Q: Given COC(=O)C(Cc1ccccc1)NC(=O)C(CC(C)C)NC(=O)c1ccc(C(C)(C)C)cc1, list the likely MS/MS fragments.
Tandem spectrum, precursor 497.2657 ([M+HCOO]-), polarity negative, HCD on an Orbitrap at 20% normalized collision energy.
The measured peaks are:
strong (above 30% of base peak):
451.2584
medium (5-30%):
419.2313, 289.1898, 242.1169, 176.1063, 44.9975
weak (below 5%):
375.2411
